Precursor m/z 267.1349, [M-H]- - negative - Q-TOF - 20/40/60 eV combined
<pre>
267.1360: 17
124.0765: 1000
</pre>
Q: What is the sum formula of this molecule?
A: C13H20N2O4
Q: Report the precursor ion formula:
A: C13H19N2O4-
Q: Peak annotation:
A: 124.0765 C7H10NO-
Q: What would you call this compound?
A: 3-[(5-tert-butyl-1,2-oxazol-3-yl)formamido]-2-methylbutanoic acid
Q: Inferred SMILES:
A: CC(NC(=O)c1cc(C(C)(C)C)on1)C(C)C(=O)O
